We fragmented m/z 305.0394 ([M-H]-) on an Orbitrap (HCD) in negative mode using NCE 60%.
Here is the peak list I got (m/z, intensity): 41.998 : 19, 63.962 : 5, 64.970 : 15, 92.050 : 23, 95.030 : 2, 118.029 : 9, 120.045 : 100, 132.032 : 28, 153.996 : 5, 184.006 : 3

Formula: C14H11FN2O3S
Smiles: O=C1Nc2ccccc2S(=O)(=O)N1Cc1ccc(F)cc1
